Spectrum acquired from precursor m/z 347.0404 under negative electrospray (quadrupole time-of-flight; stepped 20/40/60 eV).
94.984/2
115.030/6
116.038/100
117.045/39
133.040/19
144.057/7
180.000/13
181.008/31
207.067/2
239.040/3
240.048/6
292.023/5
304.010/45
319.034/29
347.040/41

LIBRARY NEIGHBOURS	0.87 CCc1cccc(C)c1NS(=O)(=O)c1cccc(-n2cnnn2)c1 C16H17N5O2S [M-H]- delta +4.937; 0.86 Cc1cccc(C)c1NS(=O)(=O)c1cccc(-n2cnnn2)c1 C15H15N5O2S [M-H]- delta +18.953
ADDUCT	[M-H]-
FORMULA	C13H12N6O2S2
SMILES	S(C)c1ccc(NS(=O)(=O)c2cccc(-n3cnnn3)c2)cn1
